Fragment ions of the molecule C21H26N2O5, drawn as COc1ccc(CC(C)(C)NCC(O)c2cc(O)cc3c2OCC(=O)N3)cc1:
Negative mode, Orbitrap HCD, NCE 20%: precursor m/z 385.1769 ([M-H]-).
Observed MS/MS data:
{385.176, 100} C21H25N2O5-,{343.165, 33} C19H23N2O4-,{175.027, 10} C9H5NO3-,{176.034, 3} C9H6NO3-
